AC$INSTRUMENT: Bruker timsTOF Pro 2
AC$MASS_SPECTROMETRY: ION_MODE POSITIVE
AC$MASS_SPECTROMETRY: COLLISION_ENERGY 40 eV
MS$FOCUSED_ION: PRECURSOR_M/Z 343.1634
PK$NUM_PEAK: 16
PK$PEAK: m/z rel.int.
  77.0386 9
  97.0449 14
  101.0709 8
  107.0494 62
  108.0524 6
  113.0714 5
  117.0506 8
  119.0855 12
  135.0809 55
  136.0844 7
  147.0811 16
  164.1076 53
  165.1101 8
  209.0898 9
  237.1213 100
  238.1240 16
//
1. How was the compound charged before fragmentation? [M+H]+
2. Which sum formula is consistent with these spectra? C17H21F3N2O2
3. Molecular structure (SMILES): CC1COc2ccccc2CN1C(=O)NCC1(C(F)(F)F)CCC1
